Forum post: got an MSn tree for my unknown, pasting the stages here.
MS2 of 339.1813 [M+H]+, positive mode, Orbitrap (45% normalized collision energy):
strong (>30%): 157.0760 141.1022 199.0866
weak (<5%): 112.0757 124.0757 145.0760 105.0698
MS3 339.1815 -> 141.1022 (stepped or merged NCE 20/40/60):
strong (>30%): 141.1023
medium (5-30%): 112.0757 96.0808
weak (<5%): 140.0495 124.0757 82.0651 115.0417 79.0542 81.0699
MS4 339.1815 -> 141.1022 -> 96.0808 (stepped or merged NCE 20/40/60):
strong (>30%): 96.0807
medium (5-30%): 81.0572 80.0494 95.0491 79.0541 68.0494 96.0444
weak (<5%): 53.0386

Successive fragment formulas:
C19H23N4O2+ -(C12H10N2O)-> C7H13N2O+ -(CH3NO)-> C6H10N+
- Candidate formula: C19H22N4O2
- Annotated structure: O=C1CC2(CCN(C(=O)CCc3cnn(-c4ccccc4)c3)C2)CN1
